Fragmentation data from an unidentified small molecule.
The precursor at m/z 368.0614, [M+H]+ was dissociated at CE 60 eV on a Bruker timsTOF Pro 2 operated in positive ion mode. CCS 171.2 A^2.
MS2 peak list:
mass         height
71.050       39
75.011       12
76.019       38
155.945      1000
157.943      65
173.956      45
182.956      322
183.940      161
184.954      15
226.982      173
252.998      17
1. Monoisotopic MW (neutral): 367.0532
2. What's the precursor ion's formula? C15H19BrN3O3+
3. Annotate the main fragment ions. 226.982 C8H8BrN2O+; 183.940 C6H3BrNO+; 182.956 C6H4BrN2+; 155.945 C5H3BrN+; 71.050 C4H7O+
4. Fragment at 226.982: C8H8BrN2O+
5. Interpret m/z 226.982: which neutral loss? C7H11NO2
6. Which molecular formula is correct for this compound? C15H18BrN3O3
7. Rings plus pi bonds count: 8
8. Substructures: amide; pyridine; piperazine; aryl bromide
9. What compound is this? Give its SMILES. O=C(c1ccc(Br)cn1)N1CCN(C(=O)C2CCCO2)CC1
